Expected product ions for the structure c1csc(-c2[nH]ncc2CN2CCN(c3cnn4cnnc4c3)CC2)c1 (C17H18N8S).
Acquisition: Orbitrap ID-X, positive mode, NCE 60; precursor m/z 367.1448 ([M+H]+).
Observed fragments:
70.0651 4 C4H8N+
119.0603 11 C7H7N2+
123.0136 4
134.0058 8 C7H4NS+
135.0665 4
136.0215 27
146.0058 6 C8H4NS+
148.0616 3 C6H6N5+
162.0772 14 C7H8N5+
163.0323 100 C8H7N2S+
178.1086 7 C8H12N5+
205.1194 25 C9H13N6+
